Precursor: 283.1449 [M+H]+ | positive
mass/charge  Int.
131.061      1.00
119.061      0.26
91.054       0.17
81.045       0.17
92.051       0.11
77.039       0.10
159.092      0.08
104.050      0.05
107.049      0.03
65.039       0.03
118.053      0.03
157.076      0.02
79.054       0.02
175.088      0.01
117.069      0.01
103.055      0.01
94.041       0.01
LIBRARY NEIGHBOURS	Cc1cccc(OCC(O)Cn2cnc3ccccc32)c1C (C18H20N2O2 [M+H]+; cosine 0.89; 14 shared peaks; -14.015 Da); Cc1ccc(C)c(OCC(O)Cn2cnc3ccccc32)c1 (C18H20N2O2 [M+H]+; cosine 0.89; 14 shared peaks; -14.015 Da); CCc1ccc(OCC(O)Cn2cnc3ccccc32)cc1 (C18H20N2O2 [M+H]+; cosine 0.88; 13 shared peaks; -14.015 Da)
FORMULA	C17H18N2O2
DIAGNOSTIC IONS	77.039 = phenyl
SMILES	Cc1ccc(OCC(O)Cn2cnc3ccccc32)cc1
INSTRUMENT	Bruker timsTOF Pro 2
COLLISION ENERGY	60 eV
CCS	168.5
